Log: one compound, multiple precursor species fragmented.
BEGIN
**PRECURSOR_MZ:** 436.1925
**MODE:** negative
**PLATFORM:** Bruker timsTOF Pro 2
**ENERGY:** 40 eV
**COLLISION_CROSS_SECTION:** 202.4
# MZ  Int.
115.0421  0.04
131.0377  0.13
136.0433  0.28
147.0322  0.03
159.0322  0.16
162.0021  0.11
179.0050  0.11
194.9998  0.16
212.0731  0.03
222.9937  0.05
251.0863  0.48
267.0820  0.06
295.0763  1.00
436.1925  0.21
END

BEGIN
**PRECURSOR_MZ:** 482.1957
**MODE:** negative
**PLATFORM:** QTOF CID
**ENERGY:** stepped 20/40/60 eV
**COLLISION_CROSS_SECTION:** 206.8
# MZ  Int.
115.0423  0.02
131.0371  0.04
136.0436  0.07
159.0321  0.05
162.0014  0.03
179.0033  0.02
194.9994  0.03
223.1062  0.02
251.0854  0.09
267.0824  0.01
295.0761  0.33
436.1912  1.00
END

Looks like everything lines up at 437.1998 from 436.1925 as [M-H]-; 437.1975 from 482.1957 as [M+HCOO]- neutral.
- Anyone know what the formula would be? C21H31N3O5S
- Peak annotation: from the [M-H]- precursor, 222.9937 C9H5NO4S-, 179.0050 C8H5NO2S-, 162.0021 C8H4NOS-, 136.0433 C4H10NO2S-, 131.0377 C8H5NO-
- Propose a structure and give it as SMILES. CCN(CC)S(=O)(=O)c1cccc(C(=O)NCC(=O)N2CCCC3COCCC32)c1
